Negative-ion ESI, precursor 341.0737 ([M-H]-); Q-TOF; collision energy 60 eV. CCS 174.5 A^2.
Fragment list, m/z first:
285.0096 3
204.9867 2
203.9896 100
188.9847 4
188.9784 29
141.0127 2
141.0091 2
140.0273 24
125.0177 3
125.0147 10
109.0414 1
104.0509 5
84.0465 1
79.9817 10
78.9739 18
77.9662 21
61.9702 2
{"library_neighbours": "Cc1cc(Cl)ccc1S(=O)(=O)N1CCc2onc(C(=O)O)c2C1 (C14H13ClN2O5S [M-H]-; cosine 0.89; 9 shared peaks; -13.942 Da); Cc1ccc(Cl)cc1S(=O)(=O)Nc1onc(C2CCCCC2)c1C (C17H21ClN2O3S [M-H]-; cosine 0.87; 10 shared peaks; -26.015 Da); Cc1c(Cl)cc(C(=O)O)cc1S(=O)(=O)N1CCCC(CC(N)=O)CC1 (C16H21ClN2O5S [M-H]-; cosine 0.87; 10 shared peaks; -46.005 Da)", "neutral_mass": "342.0805", "candidate_formulas": "C14H11FN8S (-0.5 ppm), C23H15ClO (-0.5 ppm), C15H19ClN2O3S (+1.4 ppm), C11H18O12 (+3.4 ppm), C12H17ClF2N2O5 (+4.6 ppm); 107 CHNOPSFCl formulas within 10 ppm", "formula": "C15H19ClN2O3S", "fragments": "203.9896 C7H7ClNO2S-; 188.9784 C7H6ClO2S-; 79.9817 H2NO2S-; 78.9739 HNO2S-; 77.9662 NO2S-", "smiles": "Cc1c(Cl)cccc1S(=O)(=O)NC1CCC(=O)NC12CCC2", "name": "3-chloro-2-methyl-N-{6-oxo-5-azaspiro[3.5]nonan-9-yl}benzene-1-sulfonamide"}
